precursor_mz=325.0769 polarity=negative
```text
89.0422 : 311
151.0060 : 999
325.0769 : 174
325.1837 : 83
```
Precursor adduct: [M-H]-. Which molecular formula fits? C14H19ClN2O3Si. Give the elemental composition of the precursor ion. C14H18ClN2O3Si-. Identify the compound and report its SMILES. c1cn(COCC[Si](C)(C)C)c2ncc(C(=O)O)c(Cl)c12. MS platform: Orbitrap ID-X. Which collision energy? stepped or merged NCE 15/20.
